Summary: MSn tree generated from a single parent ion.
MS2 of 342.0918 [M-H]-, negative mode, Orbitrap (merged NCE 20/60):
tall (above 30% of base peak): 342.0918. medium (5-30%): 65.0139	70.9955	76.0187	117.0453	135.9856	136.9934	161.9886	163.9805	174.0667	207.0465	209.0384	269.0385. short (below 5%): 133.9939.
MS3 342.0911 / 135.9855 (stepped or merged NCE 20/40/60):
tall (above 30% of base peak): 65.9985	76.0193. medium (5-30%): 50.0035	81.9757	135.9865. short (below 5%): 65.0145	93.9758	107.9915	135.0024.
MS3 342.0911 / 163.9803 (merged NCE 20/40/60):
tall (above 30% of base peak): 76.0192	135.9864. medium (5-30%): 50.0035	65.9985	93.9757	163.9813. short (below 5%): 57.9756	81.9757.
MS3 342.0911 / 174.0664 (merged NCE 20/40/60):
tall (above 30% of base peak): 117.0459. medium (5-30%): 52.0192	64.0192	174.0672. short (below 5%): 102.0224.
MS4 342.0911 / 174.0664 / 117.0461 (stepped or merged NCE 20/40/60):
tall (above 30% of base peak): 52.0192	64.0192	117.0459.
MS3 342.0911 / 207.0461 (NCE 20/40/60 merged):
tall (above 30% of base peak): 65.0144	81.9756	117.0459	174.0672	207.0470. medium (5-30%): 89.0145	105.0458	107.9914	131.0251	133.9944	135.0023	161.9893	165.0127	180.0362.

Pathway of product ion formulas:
C17H16N3O3S-, minus C10H14N2O gives C7H2NO2S-
1. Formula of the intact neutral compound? C17H17N3O3S
2. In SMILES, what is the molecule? Cc1c(C(=O)N(C)C)sc2[nH]c(=O)n(Cc3ccccc3)c(=O)c12
